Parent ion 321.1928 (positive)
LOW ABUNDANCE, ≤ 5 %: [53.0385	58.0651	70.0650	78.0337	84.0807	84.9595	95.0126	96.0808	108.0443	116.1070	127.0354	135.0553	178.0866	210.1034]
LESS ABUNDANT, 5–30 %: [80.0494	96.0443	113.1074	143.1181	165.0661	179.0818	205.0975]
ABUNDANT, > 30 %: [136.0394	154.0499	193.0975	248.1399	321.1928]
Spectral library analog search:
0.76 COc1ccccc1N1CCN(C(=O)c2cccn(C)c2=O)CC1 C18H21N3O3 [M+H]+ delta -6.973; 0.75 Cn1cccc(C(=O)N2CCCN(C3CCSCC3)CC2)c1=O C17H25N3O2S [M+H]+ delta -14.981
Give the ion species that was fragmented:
[M+H]+
Neutral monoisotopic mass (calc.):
320.1848
What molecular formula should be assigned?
C16H24N4O3
What's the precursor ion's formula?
C16H25N4O3+
Which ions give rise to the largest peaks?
248.1399 C13H18N3O2+; 193.0975 C10H13N2O2+; 136.0394 C7H6NO2+
Present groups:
amide; tertiary amine; pyridine
Give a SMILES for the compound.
CCNC(=O)CN1CCCN(C(=O)c2cccn(C)c2=O)CC1
Instrument:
Orbitrap ID-X
Collision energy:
NCE 20/30/60 merged
